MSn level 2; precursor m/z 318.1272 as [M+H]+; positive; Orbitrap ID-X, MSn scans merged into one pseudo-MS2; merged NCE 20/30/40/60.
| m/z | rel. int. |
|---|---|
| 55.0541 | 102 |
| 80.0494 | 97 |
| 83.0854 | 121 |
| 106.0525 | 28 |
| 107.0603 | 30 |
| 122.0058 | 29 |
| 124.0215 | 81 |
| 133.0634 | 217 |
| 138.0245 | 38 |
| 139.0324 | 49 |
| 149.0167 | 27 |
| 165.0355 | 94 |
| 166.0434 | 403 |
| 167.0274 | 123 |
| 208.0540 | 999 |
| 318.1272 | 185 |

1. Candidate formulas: C10H18F3N3O5 (+0.2 ppm), C16H19N3O2S (+0.4 ppm), C9H19N9S2 (-1.8 ppm), C13H23ClF3NS (+2.3 ppm); 24 CHNOPSFCl formulas within 5 ppm
2. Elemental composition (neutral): C16H19N3O2S
3. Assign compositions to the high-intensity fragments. 208.0540 C9H10N3OS+; 166.0434 C7H8N3S+; 165.0355 C7H7N3S+; 83.0854 C6H11+; 80.0494 C5H6N+; 55.0541 C4H7+
4. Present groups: amide; benzene ring; thiazole
5. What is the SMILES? C1CCCC(C(=O)Nc2nc3ccc(NC(C)=O)cc3s2)C1
